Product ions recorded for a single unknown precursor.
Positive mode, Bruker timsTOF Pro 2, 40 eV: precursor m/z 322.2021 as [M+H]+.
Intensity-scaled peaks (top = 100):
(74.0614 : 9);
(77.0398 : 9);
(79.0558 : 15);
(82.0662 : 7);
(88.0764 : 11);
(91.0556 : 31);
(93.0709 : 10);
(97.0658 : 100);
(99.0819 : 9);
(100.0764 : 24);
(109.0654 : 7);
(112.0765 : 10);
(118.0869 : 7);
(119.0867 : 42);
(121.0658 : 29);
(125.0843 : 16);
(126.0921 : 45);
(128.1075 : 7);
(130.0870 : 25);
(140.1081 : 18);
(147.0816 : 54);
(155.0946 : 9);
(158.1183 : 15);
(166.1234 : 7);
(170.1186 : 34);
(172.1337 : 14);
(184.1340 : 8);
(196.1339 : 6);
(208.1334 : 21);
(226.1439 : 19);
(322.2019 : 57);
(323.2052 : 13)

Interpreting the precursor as [M+H]+ gives M = 322.2021 - 1.0073, i.e. 321.1948 Da.
10 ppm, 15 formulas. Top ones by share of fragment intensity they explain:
C18H27NO4 +2.5 ppm, 86%
C16H24FN5O -5.2 ppm, 78%
C12H28N5O3P +5.8 ppm, 73%
C11H24FN7O3 +7.3 ppm, 75%
C13H25F2N5O2 -8.7 ppm, 72%
Since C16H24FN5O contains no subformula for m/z 170.1186, and C18H27NO4 yields C9H16NO2+, the latter is preferred.
Looks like C18H27NO4 is the answer: fragments fit, +2.5 ppm, RDBE 6.
Given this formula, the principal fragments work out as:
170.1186 C9H16NO2+, loss of C9H12O2
147.0816 C10H11O+, loss of C8H17NO3
126.0921 C7H12NO+, loss of C11H16O3
119.0867 C9H11+, loss of C9H17NO4
97.0658 C6H9O+, loss of C12H19NO3
All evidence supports C18H27NO4 with the connectivity c1ccc(C)c(OCC(O)CN2CCOC3(CCOCC3)C2)c1.
